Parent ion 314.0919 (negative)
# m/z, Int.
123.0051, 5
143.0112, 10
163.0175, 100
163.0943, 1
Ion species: [M-H]-
MONOISOTOPIC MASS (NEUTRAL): 315.0995
Candidate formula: C14H13F4N3O
What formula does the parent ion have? C14H12F4N3O-
Give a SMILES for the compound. Cc1nn(C)c(NC(=O)c2ccc(F)cc2C(F)(F)F)c1C
So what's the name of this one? 4-fluoro-2-(trifluoromethyl)-N-(1,3,4-trimethyl-1H-pyrazol-5-yl)benzamide
Which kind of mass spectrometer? Bruker timsTOF Pro 2
CE: 40 eV
CCS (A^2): 165.3
